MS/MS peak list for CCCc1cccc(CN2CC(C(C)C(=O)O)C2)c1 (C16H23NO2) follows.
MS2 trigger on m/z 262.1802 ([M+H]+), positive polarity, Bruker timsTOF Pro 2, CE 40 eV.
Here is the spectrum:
77.0390;5 / 79.0546;6 / 91.0549;30 / 93.0710;2 /
96.0811;3 / 103.0551;4 / 104.0625;3 / 105.0706;61 /
131.0872;2 / 133.1023;100
CCS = 163.3
